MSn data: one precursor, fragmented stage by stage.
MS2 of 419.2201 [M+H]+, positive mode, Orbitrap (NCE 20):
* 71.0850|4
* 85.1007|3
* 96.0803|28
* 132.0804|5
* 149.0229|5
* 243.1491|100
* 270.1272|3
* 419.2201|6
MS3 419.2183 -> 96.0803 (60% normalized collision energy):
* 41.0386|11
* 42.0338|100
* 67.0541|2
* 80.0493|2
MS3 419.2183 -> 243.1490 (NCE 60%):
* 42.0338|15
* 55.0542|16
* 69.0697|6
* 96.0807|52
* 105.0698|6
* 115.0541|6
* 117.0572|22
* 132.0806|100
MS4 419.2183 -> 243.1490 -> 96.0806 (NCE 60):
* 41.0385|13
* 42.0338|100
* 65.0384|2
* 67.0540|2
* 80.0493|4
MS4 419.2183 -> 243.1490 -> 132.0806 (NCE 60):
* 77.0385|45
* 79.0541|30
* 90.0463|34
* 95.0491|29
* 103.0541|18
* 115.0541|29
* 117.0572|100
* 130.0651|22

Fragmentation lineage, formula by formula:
C23H27N6O2+ -(C17H17N5O2)-> C6H10N+
C23H27N6O2+ -(C8H8N4O)-> C15H19N2O+ -(C9H9NO)-> C6H10N+
C23H27N6O2+ -(C8H8N4O)-> C15H19N2O+ -(C6H9NO)-> C9H10N+
{"formula": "C23H26N6O2", "smiles": "Cn1cc(-c2cnc(OC3CCN(CC(=O)N4CCc5ccccc54)CC3)nc2)cn1"}
